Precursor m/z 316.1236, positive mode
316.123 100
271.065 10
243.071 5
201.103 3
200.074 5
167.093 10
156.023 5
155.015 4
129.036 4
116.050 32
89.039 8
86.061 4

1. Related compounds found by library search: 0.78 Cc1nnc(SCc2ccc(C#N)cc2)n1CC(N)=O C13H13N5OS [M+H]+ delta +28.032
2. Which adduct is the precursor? [M+H]+
3. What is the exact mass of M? 315.1154
4. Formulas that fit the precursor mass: C12H24ClFNO3P (-1.0 ppm), C7H19ClFN9S (+2.1 ppm), C13H22N3O2PS (-2.3 ppm), C15H17N5OS (+3.0 ppm); 42 CHNOPSFCl formulas within 10 ppm
5. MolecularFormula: C15H17N5OS
6. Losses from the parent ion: C2H7N (dimethylamine or ethylamine) to 271.065
7. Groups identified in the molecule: amide, nitrile, thioether, benzene ring
8. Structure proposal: Cc1nnc(SCc2ccccc2C#N)n1CC(=O)N(C)C
9. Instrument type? Bruker timsTOF Pro 2
10. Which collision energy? 20/40/60 eV combined
11. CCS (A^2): 169.9
